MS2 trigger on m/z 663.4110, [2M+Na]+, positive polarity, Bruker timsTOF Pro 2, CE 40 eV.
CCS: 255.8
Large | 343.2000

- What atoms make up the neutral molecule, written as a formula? C18H28N2O3
- Identify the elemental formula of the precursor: C36H56N4NaO6+
- Fragmentation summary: 343.2000 C18H28N2NaO3+
